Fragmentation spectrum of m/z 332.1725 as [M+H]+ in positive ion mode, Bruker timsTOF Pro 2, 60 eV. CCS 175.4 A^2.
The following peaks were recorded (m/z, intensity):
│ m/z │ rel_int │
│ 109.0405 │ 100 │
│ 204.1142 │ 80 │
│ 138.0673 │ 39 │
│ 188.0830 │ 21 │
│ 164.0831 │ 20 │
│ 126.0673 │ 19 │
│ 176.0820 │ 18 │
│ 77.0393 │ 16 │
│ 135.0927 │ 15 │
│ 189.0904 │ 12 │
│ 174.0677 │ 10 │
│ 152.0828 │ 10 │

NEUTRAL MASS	331.1644
PRECURSOR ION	C16H22N5O3+
FRAGMENTS	204.1142 C11H14N3O+; 138.0673 C6H8N3O+; 109.0405 C5H5N2O+
FORMULA	C16H21N5O3
RDBE	9
GROUPS	alcohol; methoxy; aniline nitrogen; piperidine; pyrimidine
SMILES	COc1ccnc(N2CCCC(O)(Cc3nc(C4CC4)no3)C2)n1
